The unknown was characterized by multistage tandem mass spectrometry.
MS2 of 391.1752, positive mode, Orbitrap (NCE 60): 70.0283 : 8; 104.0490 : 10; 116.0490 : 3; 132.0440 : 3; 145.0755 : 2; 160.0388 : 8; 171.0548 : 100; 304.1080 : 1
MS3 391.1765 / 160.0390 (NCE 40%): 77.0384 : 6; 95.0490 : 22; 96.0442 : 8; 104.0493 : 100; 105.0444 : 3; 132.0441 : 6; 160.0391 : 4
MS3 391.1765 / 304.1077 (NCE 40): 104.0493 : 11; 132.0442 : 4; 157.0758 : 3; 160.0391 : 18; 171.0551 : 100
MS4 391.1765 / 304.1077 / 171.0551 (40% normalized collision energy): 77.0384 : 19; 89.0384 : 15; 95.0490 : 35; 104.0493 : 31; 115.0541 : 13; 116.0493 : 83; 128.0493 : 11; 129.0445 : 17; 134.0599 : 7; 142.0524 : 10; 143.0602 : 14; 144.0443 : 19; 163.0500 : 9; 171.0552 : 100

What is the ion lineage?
C22H23N4O3+, minus C13H17N3O gives C9H6NO2+
C22H23N4O3+, minus C4H9NO gives C18H14N3O2+, minus C8H7NO gives C10H7N2O+
ADDUCT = [M+H]+
FORMULA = C22H22N4O3
SMILES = Cc1c(NC(=O)c2cnn(-c3ccccc3)c2)cccc1C(=O)N1CCOCC1
